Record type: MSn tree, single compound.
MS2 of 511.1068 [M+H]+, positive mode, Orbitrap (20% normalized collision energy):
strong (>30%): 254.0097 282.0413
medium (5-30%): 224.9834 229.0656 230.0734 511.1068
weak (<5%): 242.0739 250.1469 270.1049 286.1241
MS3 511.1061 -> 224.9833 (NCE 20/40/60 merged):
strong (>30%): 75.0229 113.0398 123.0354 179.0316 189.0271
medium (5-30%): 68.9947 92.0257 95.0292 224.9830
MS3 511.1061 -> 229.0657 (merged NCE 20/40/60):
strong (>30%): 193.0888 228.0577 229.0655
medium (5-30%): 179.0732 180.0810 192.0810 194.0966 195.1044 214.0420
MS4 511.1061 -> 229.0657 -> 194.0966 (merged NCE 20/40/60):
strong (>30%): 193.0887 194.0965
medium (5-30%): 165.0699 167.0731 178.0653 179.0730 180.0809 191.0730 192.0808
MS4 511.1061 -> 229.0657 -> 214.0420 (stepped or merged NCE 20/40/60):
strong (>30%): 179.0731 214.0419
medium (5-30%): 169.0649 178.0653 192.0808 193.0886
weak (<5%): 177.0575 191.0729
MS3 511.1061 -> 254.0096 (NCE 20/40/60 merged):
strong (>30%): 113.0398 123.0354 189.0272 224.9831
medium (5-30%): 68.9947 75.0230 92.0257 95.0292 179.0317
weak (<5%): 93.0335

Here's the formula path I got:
C24H23ClF3N2O3S+ -(C17H19ClN2)-> C7H4F3O3S+
C24H23ClF3N2O3S+ -(C16H16ClN)-> C8H7F3NO3S+
Formula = C24H22ClF3N2O3S
Smiles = O=S(=O)(NCCCN1c2ccccc2CCc2ccc(Cl)cc21)c1ccc(OC(F)(F)F)cc1
Name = RTC-5
